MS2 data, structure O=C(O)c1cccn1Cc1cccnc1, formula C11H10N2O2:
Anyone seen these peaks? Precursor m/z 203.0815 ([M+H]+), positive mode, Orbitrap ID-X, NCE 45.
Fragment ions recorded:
65.038; 10 [C5H5+] | 80.049; 15 [C5H6N+] | 92.049; 85 [C6H6N+] | 93.057; 100 [C6H7N+] | 94.029; 9 [C5H4NO+] | 110.060; 8 [C6H8NO+] | 124.039; 7 [C6H6NO2+] | 130.065; 14 | 157.076; 13 [C10H9N2+] | 159.092; 15 [C10H11N2+] | 185.071; 15 [C11H9N2O+] | 203.082; 8 [C11H11N2O2+]
